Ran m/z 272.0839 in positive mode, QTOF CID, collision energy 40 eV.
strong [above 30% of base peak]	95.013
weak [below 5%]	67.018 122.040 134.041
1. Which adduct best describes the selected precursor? [M+H]+
2. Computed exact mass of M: 271.0757
3. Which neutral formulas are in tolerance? C16H14ClNO (+0.9 ppm), C14H10FN3O2 (+3.4 ppm), C7H7F2N9O (+9.1 ppm); 26 CHNOPSFCl formulas within 10 ppm
4. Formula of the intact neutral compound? C14H10FN3O2
5. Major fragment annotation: 95.013 C5H3O2+
6. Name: N-[1-(2-fluorophenyl)-1H-pyrazol-4-yl]furan-3-carboxamide
7. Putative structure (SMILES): O=C(Nc1cnn(-c2ccccc2F)c1)c1ccoc1
